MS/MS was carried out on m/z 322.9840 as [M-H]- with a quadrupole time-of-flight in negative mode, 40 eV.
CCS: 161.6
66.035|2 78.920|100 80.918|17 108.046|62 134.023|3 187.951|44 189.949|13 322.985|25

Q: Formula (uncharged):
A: C13H10BrFN2O2
Q: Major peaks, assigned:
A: 187.951 C6H4BrFN-; 134.023 C7H4NO2-; 78.920 Br-
Q: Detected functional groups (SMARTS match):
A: amide; benzene ring; pyridine; aryl fluoride; aryl bromide
Q: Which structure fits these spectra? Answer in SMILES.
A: Cc1ccc(C(=O)Nc2ccc(F)c(Br)c2)c(=O)[nH]1
Q: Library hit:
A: N-(3-bromo-4-fluorophenyl)-6-methyl-2-oxo-1,2-dihydropyridine-3-carboxamide
